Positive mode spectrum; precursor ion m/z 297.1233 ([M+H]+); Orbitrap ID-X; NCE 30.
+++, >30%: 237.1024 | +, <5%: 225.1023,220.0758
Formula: C17H16N2O3
Class: Organoheterocyclic compounds > Indoles and derivatives > Indolines
Smiles: Cc1c[nH]c(C=C2C(=O)Nc3ccccc32)c1CCC(=O)O
